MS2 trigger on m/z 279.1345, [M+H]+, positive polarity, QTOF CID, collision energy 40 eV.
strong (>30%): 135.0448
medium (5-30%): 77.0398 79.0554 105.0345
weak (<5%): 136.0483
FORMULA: C14H18N2O4
SMILES: CC1OCCN(Cc2cccc3c2OCO3)C1C(N)=O
NAME: (2R,3S)-4-[(1,3-dioxaindan-4-yl)methyl]-2-methylmorpholine-3-carboxamide
